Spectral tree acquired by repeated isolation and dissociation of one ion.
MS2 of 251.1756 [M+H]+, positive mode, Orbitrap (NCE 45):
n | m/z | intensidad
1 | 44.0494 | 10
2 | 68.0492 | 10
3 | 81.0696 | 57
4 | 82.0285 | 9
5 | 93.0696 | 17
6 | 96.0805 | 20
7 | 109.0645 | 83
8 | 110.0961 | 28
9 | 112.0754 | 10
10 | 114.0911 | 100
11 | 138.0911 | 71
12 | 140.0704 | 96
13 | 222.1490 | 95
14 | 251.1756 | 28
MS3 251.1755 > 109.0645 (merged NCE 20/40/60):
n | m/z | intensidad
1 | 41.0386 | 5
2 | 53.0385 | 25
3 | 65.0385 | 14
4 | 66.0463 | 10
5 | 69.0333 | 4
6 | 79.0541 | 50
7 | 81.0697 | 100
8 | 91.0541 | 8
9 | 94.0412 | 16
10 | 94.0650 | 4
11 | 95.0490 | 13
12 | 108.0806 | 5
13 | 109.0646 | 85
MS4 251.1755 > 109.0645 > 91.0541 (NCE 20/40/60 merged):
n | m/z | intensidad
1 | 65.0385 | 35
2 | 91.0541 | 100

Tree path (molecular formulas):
C14H23N2O2+ -(C7H14N2O)-> C7H9O+ -(H2O)-> C7H7+
FORMULA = C14H22N2O2
SMILES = O=C(C1CC12CCNCC2)N1CC2CCC(C1)O2
